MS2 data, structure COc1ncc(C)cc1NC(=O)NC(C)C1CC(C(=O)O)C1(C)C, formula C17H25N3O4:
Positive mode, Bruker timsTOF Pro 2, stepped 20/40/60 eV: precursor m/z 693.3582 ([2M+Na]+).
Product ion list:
STRONG, >30%: 358.174 | MEDIUM, 5-30%: 139.088 161.068 165.065 | WEAK, <5%: 190.065
Ion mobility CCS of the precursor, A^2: 260.0
